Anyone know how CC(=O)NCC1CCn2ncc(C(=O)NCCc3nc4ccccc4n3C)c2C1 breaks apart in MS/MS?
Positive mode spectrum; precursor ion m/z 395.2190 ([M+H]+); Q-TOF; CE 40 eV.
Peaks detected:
  Product m/z intensity (%)         label
     220.1089         100.0   C11H14N3O2+
     159.0926          84.4     C10H11N2+
     202.0984          79.1    C11H12N3O+
     161.0719          11.7      C9H9N2O+
     237.1061           5.6
     179.0823           3.5
     317.0989           3.3
     173.0729           2.4     C10H9N2O+
